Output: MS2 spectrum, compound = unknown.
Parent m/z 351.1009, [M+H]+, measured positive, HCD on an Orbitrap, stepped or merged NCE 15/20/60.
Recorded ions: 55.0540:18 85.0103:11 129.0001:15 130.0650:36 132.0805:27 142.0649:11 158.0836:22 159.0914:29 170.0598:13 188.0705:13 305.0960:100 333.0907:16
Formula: C16H18N2O5S
Groups: carboxylic acid; amide; benzene ring; indole
Smiles: O=C(NC(Cc1c[nH]c2ccccc12)C(=O)O)C1CCS(=O)(=O)C1
